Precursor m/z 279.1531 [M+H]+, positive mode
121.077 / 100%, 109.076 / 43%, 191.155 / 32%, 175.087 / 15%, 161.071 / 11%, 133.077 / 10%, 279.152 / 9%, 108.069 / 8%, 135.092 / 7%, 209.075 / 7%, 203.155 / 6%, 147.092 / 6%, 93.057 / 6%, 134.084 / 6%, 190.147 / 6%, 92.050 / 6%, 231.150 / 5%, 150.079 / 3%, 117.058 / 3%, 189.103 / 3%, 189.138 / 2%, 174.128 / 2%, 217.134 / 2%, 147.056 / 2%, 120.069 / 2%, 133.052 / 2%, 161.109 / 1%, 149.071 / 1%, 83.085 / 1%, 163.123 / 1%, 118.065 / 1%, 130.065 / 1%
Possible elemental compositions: C15H22N2OS (+1.9 ppm), C12H23FN2O2S (-2.2 ppm), C10H17F3N6 (-3.1 ppm), C7H19ClN10 (-8.8 ppm); 18 CHNOPSFCl formulas within 10 ppm. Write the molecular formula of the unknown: C15H22N2OS. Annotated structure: CSCC(=O)Nc1cccc(N2CCCCCC2)c1. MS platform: Bruker timsTOF Pro 2. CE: 40 eV. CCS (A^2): 171.6.
